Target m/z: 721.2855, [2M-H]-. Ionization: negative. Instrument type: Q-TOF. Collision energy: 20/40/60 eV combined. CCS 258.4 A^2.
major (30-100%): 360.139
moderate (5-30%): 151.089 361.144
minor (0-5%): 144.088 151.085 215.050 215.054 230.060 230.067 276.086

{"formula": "C18H23N3O3S", "precursor_ion": "C36H45N6O6S2-", "fragments": "230.060 C8H12N3O3S-; 151.089 C8H11N2O-", "groups": "sulfonamide, benzene ring, pyrazole", "name": "N-(5-methyl-2,3-dihydro-1H-inden-1-yl)-1-(oxan-4-yl)-1H-pyrazole-4-sulfonamide", "smiles": "Cc1ccc2c(c1)CCC2NS(=O)(=O)c1cnn(C2CCOCC2)c1"}
